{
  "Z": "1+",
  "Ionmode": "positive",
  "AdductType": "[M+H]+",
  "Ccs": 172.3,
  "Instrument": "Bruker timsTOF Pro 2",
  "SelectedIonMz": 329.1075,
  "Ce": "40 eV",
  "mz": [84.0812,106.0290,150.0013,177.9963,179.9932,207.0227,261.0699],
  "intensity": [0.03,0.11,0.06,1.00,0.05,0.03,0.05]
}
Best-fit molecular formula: C16H16N4O2S. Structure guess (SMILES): O=C(c1csc(-c2ccco2)n1)N1CCCC(n2cccn2)C1.
